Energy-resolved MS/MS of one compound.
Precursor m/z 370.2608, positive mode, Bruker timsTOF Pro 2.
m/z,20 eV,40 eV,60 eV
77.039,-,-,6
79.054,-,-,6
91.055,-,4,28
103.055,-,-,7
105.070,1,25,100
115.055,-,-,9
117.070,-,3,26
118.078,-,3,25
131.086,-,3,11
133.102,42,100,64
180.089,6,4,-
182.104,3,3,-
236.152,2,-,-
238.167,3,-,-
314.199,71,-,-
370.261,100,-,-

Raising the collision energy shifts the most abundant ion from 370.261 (C21H32N5O+) to 105.070 (C8H9+).
adduct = [M+H]+
fragments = 314.199 C17H24N5O+; 133.102 C10H13+; 131.086 C10H11+; 118.078 C9H10+; 117.070 C9H9+; 105.070 C8H9+; 91.055 C7H7+
formula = C21H31N5O
smiles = c1(CN2CCN(C(=O)c3ncn(C(C)(C)C)n3)CC2)ccc(C(C)C)cc1
name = 1-(1-tert-butyl-1H-1,2,4-triazole-3-carbonyl)-4-{[4-(propan-2-yl)phenyl]methyl}piperazine
